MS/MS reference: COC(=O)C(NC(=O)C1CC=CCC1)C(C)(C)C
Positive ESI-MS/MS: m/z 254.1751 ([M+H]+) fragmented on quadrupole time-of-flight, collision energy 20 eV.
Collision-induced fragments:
n,Product m/z,Intensity
1,79.054,6
2,81.070,71
3,86.097,100
4,109.065,11
5,146.118,44
6,194.155,67
7,222.150,13
8,254.176,39
CCS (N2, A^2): 157.9
